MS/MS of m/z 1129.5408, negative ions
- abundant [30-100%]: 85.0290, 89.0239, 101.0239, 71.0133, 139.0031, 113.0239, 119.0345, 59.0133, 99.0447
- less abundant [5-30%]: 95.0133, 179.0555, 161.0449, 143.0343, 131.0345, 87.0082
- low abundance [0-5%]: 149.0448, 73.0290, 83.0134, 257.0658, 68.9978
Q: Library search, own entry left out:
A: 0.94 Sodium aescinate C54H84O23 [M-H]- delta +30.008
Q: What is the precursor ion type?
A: [M-H]-
Q: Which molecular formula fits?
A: C55H86O24
Q: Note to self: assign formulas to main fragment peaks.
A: 101.0239 C4H5O3-, 89.0239 C3H5O3-, 85.0290 C4H5O2-
Q: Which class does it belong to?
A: Prenol lipids / Terpene glycosides
Q: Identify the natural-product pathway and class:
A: Terpenoids > Triterpenoids > Oleanane triterpenoids
Q: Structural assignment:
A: CC=C(C)C(=O)OC1C(O)C2(COC(C)=O)C(O)CC3(C)C(=CCC4C5(C)CCC(OC6OC(C(=O)O)C(OC7OC(CO)C(O)C(O)C7O)C(O)C6OC6OC(CO)C(O)C(O)C6O)C(C)(CO)C5CCC43C)C2CC1(C)C
Q: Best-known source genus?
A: Aesculus
Q: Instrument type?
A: Orbitrap ID-X
Q: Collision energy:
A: NCE 30
